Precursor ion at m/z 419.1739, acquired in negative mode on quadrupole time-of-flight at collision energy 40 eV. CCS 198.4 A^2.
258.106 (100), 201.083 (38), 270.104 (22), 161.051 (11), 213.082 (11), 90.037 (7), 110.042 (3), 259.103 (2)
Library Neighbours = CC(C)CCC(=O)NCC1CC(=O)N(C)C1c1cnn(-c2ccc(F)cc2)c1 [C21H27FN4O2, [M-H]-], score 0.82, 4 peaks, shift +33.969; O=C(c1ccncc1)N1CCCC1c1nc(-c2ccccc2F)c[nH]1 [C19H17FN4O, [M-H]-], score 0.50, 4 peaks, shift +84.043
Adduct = [M+HCOO]-
Candidate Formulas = C19H23FN4O3 (+0.7 ppm), C27H22N2 (-7.0 ppm), C15H19FN10O (+7.9 ppm), C10H27ClN8O5 (-9.6 ppm); 79 CHNOPSFCl formulas within 10 ppm
Formula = C19H23FN4O3
Fragments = 270.104 C15H13FN3O-; 258.106 C14H13FN3O-; 213.082 C13H10FN2-; 201.083 C12H10FN2-; 161.051 C9H6FN2-
Smiles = COC(C)C(=O)NCC1CC(=O)N(C)C1c1cnn(-c2ccc(F)cc2)c1
